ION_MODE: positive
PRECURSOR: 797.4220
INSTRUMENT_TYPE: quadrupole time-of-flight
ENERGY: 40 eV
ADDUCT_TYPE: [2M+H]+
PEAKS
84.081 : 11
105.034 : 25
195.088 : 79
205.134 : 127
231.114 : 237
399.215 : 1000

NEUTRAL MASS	398.2066
FORMULA	C20H26N6O3
RDBE	11
SMILES	CN(C)C(=O)Cn1cc(NC(=O)N2CCC(NC(=O)c3ccccc3)CC2)cn1
